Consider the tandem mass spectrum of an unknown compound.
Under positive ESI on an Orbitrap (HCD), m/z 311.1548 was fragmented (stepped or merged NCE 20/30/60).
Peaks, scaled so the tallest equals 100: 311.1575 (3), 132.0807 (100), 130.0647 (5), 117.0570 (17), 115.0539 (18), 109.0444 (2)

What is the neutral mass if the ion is [M+H-H2O]+? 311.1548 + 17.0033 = 328.1581 Da.
Accurate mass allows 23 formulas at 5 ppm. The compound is C19H21FN2O2 (-1.9 ppm, 10 rings plus double bonds).
Major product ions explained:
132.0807 C9H10N+, loss of C10H10FNO
130.0647 C9H8N+, loss of C10H12FNO
117.0570 C8H7N+, loss of C11H13FNO
115.0539 C9H7+, loss of C10H13FN2O
Annotated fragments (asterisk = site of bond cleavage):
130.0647 *NC1Cc2ccccc2C1*
115.0539 *C1Cc2ccccc2C1*
It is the C19H21FN2O2 compound drawn as CC(Cc1ccccc1F)NC(=O)NC1Cc2ccccc2C1O.
